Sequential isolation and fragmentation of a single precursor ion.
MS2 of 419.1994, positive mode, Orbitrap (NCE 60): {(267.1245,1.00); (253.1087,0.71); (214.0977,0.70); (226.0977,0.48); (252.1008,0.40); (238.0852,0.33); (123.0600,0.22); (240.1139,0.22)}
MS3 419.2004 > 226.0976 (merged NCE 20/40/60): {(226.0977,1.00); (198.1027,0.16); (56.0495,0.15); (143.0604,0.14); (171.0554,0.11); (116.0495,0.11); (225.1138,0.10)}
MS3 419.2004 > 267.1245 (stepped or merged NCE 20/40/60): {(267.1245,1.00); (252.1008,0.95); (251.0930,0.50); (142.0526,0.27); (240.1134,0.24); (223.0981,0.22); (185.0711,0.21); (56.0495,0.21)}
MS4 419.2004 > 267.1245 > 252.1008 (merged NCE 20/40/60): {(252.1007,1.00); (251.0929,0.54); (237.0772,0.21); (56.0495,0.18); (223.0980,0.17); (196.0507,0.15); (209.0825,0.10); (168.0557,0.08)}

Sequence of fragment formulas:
C23H24FN6O+ -(C10H12FN3)-> C13H12N3O+
1. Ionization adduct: [M+H]+
2. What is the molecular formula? C23H23FN6O
3. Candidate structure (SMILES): COc1nc(-c2cc(C)c(NC(C)c3ccc(F)cc3)nn2)ccc1-n1cnc(C)c1
